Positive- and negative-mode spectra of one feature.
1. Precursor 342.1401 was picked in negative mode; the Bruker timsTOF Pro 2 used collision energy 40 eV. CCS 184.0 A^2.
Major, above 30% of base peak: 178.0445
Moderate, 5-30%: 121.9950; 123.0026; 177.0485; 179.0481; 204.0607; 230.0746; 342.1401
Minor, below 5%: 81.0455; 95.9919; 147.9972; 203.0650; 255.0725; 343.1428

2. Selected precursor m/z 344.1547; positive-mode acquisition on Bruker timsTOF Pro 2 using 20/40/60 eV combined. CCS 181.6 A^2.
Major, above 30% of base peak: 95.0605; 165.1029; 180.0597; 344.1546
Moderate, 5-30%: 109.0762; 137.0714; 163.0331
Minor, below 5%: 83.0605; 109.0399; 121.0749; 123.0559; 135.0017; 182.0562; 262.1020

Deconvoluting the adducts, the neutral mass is 343.1474 from 342.1401 as [M-H]-; 343.1474 from 344.1547 as [M+H]+.
Question: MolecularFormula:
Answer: C17H21N5OS
Question: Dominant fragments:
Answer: from the [M+H]+ precursor, 180.0597 C8H10N3S+, 165.1029 C9H13N2O+, 137.0714 C7H9N2O+, 109.0762 C6H9N2+, 95.0605 C5H7N2+
Question: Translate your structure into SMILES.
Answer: CCc1nc(NC2CCCOC2c2cnn(C)c2)c2ccsc2n1
